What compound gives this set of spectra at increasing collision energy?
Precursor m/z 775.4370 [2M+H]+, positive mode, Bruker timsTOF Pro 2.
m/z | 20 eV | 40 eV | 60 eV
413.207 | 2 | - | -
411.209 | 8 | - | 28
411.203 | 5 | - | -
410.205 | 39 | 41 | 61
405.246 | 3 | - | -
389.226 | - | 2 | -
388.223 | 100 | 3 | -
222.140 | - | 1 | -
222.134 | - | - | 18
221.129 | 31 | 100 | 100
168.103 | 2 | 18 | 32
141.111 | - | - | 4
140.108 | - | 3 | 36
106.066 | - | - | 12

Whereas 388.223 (C21H30N3O4+) is the most intense fragment under gentle conditions, 221.129 (C12H17N2O2+) prevails under harsh ones.
FRAGMENTS	388.223 C21H30N3O4+, 221.129 C12H17N2O2+, 168.103 C9H14NO2+, 140.108 C8H14NO+, 106.066 C7H8N+
FORMULA	C21H29N3O4
SMILES	CC(NC(=O)C1CCCC1)C(=O)Nc1ccc(CC(=O)N2CCOCC2)cc1
